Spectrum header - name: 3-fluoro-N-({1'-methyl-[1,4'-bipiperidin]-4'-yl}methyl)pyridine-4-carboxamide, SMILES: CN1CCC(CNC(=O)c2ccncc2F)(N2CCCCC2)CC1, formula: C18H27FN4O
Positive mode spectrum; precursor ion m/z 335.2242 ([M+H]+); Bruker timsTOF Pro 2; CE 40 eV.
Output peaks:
250.1358 55 (C13H17FN3O+), 207.0935 69 (C11H12FN2O+), 124.0196 89 (C6H3FNO+), 110.0968 100 (C7H12N+), 96.0245 6 (C5H3FN+), 95.0732 7, 94.0657 5, 82.0655 7 (C5H8N+)
Collision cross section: 178.9
